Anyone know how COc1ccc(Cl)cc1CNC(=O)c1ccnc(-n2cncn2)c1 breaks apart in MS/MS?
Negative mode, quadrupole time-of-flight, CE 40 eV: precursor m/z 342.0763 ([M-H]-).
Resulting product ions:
145.052:100[C7H5N4-] 68.026:49[C2H2N3-] 111.001:7[C6H4Cl-] 154.007:7[C7H5ClNO-]
Ion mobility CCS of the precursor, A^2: 182.7
